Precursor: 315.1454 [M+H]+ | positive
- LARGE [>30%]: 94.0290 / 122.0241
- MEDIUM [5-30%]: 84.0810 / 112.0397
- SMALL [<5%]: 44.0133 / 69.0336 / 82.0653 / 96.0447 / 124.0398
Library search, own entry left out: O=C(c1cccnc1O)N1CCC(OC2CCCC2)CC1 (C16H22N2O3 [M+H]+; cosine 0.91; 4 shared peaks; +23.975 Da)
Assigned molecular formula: C16H18N4O3
What's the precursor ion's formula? C16H19N4O3+
Name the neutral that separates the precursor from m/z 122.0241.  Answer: C10H15N3O
Predicted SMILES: O=C(c1cncc(O)c1)N1CCCCC1c1noc(C2CC2)n1
Which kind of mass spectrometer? Orbitrap ID-X
Which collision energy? 60% (normalized)
